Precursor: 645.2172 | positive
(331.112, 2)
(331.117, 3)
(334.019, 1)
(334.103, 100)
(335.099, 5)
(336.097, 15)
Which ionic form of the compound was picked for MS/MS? [2M+Na]+
What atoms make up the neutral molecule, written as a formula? C14H21N3OS2
Peak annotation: 334.103 C14H21N3NaOS2+
MS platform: Bruker timsTOF Pro 2
Energy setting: 20 eV
CCS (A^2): 250.0
